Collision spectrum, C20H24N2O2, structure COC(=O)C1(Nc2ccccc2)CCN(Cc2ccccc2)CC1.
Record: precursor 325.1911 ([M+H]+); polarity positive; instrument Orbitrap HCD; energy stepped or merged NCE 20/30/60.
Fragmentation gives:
big peaks: 91.0538 [C7H7+], 113.0593 [C6H9O2+], 232.1333 [C14H18NO2+], 325.1911 [C20H25N2O2+]
mid-size peaks: 81.0331 [C5H5O+]
small peaks: 53.0383 [C4H5+], 146.0961 [C10H12N+]
